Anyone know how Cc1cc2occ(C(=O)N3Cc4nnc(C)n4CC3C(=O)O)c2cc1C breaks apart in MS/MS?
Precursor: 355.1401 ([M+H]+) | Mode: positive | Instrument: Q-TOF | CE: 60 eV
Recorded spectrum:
91.055	29
102.047	2	C8H6+
115.055	56	C9H7+
117.071	30	C9H9+
145.066	9	C10H9O+
173.060	100	C11H9O2+
CCS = 187.4
